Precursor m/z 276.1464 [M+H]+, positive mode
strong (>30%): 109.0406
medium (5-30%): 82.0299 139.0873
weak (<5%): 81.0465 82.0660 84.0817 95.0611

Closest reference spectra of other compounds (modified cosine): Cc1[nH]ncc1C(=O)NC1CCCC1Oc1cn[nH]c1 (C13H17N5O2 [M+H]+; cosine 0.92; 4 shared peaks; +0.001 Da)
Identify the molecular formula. C13H17N5O2
Formula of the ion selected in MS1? C13H18N5O2+
What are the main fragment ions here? 139.0873 C7H11N2O+; 109.0406 C5H5N2O+; 82.0299 C4H4NO+
Report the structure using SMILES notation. Cc1noc(C2CCCN(C(=O)c3cn[nH]c3C)C2)n1
Instrument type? Bruker timsTOF Pro 2
CE: 60 eV
Collision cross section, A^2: 160.2
